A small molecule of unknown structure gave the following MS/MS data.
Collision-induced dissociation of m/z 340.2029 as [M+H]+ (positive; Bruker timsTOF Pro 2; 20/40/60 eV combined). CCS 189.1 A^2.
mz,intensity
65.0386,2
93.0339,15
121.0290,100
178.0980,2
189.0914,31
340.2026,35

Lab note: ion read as [M+H]+, so M = 340.2029 - 1.0073 = 339.1956 Da.
Taking C20H25N3O2 from the 29 candidates at 10 ppm (+2.8 ppm error, RDBE 10).
Given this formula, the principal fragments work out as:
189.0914 C12H13O2+, loss of C8H13N3
121.0290 C7H5O2+, loss of C13H21N3
93.0339 C6H5O+, loss of C14H21N3O
Structural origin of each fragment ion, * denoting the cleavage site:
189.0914 *C(=O)c1ccc(OC2CCCC2)cc1
121.0290 *Oc1ccc(C(*)=O)cc1
93.0339 *Oc1ccc(*)cc1
Record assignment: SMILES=c1cc(OC2CCCC2)ccc1C(=O)N1CCCC(c2ccn[nH]2)C1; formula=C20H25N3O2
